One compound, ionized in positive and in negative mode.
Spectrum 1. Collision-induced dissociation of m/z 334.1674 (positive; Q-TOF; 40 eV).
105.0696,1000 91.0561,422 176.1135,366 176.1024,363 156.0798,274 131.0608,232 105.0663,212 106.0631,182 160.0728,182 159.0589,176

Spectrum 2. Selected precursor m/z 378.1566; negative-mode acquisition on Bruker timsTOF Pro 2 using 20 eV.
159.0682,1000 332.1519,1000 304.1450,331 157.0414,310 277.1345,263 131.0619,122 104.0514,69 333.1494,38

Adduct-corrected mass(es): 333.1601 from 334.1674 as [M+H]+; 333.1584 from 378.1566 as [M+HCOO]-.
What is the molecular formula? C19H19N5O. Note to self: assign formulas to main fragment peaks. from the [M+HCOO]- precursor, 332.1519 C19H18N5O-, 159.0682 C8H7N4-, 104.0514 C7H6N-. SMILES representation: O=C(Cc1ccc(-n2cnnn2)cc1)NCC1CC1c1ccccc1.
